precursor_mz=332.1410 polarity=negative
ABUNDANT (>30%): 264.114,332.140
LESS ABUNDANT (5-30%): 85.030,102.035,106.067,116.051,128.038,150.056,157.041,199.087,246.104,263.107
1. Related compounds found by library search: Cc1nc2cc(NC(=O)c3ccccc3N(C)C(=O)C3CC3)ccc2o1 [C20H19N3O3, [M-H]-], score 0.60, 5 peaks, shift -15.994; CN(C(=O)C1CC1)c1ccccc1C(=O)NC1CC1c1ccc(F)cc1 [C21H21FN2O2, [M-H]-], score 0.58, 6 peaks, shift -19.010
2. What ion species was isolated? [M-H]-
3. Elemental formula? C20H19N3O2
4. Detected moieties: amide; nitrile; benzene ring
5. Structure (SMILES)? CN(C(=O)C1CC1)c1ccccc1C(=O)NCc1ccc(C#N)cc1
6. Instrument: Bruker timsTOF Pro 2
7. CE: stepped 20/40/60 eV
8. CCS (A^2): 182.4
